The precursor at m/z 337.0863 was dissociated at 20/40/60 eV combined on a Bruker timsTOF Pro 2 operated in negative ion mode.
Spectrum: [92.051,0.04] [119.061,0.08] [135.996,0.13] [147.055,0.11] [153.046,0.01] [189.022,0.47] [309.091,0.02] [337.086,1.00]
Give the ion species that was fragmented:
[M-H]-
Formula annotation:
C18H15ClN4O
Assigned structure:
Cc1cncc(CNC(=O)c2ccnc(-c3ccc(Cl)cc3)n2)c1
